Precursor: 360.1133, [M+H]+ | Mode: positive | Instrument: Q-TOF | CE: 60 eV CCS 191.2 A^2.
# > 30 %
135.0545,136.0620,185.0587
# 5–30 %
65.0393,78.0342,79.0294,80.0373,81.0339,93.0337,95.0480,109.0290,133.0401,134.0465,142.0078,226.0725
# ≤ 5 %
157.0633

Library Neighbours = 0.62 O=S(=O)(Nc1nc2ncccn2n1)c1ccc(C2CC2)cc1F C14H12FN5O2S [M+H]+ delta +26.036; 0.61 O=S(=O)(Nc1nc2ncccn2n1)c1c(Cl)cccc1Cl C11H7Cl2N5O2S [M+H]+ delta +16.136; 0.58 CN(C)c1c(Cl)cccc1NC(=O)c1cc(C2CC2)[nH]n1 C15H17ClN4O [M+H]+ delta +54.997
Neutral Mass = 359.1052
Formula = C16H17N5O3S
Fragments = 136.0620 C5H6N5+; 95.0480 C6H7O+; 93.0337 C6H5O+
Groups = sulfonamide; benzene ring; pyrimidine
Smiles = O=S(=O)(Nc1nc2ncccn2n1)c1ccc(OC2CCCC2)cc1
